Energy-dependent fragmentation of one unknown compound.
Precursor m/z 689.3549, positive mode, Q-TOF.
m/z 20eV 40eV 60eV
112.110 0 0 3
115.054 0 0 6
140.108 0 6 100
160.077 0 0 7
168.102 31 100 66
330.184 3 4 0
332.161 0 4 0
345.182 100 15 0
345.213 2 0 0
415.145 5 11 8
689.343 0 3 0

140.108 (C8H14NO+) becomes the base peak at high energy, while 345.182 (C19H25N2O4+) holds that role at low energy.
Question: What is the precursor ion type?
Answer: [2M+H]+
Question: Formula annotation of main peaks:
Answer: 345.182 C19H25N2O4+; 168.102 C9H14NO2+; 140.108 C8H14NO+
Question: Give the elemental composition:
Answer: C19H24N2O4
Question: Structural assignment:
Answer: O=C(CN1CCCCCCC1=O)NC1CC(C(=O)O)c2ccccc21
